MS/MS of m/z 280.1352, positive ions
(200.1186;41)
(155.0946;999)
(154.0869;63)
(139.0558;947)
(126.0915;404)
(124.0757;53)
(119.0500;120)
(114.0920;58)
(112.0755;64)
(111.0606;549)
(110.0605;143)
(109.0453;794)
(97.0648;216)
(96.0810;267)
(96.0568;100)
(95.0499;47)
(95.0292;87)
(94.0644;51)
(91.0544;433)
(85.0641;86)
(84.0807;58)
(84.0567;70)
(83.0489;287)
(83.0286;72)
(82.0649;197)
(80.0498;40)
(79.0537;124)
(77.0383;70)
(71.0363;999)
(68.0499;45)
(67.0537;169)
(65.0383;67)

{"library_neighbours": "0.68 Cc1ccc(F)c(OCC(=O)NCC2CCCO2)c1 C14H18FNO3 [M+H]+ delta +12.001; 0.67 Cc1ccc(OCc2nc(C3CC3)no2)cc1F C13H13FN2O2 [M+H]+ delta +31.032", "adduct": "[M+H]+", "formula": "C15H18FNO3", "precursor_ion": "C15H19FNO3+", "diagnostic_ions": "109.0453 = fluorobenzyl", "name": "2-(2-fluoro-5-methylphenoxy)-1-{6-oxa-2-azaspiro[3.4]octan-2-yl}ethan-1-one", "smiles": "Cc1ccc(F)c(OCC(=O)N2CC3(CCOC3)C2)c1", "instrument": "Bruker timsTOF Pro 2", "collision_energy": "40 eV", "ccs": "167.2"}
